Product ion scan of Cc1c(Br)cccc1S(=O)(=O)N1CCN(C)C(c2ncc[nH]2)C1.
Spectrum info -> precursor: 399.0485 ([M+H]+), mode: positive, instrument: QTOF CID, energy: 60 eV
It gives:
# > 30 %
97.0769
# 5–30 %
69.0460, 82.0537, 95.0611, 98.0848, 122.0721
# ≤ 5 %
81.0453, 83.0618
